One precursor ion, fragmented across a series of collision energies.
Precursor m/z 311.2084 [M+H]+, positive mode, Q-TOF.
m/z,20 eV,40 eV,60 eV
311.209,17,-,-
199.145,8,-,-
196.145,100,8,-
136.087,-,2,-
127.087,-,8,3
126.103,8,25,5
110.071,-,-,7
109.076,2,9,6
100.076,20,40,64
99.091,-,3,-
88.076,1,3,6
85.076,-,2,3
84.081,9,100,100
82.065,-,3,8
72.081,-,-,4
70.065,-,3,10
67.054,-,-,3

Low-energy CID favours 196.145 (C10H18N3O+), whereas high-energy CID favours 84.081 (C5H10N+).
{"formula": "C15H26N4O3", "smiles": "CC(C)c1nc(CNC(C(=O)N2CCOCC2)C(C)C)no1", "name": "3-methyl-1-(morpholin-4-yl)-2-({[5-(propan-2-yl)-1,2,4-oxadiazol-3-yl]methyl}amino)butan-1-one"}
